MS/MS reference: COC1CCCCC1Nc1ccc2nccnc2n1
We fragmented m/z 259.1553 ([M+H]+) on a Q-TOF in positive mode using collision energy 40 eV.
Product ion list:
77.039 38
79.055 215
81.070 390
130.040 197
145.064 58
146.070 36
147.067 999
158.071 51
159.071 197
171.067 65
182.071 37
185.083 115
199.098 29
227.130 218
Collision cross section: 157.5
